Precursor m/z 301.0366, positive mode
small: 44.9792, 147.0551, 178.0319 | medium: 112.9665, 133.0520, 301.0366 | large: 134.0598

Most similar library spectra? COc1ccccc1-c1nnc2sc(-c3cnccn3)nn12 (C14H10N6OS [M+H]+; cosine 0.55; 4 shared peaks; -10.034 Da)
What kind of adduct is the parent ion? [M+H]+
What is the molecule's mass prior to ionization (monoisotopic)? 300.0293
What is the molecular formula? C11H7F3N4OS
RDBE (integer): 9
What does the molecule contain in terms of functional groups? methoxy, benzene ring, trifluoromethyl
Assigned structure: COc1ccc(-c2nnc3sc(C(F)(F)F)nn23)cc1
Instrument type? Orbitrap ID-X
CE: 45% (normalized)
